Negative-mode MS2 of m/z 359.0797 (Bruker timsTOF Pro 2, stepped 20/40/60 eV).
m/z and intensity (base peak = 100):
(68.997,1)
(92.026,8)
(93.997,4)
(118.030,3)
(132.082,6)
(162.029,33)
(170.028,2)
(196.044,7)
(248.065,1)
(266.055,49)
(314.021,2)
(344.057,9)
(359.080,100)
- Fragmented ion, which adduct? [M-H]-
- Give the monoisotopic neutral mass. 360.0868
- Formula, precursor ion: C14H14F3N4O2S-
- For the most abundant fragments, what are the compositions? 344.057 C13H11F3N4O2S-, 196.044 C9H10NO2S-, 162.029 C5H3F3N3-, 93.997 CH4NO2S-, 92.026 C4H2N3-
- How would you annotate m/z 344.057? C13H11F3N4O2S-
- Candidate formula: C14H15F3N4O2S
- What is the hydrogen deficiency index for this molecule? 8
- Structure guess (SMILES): CNS(=O)(=O)c1ccc(C(C)Nc2nccc(C(F)(F)F)n2)cc1
- Title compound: N-methyl-4-(1-{[4-(trifluoromethyl)pyrimidin-2-yl]amino}ethyl)benzene-1-sulfonamide
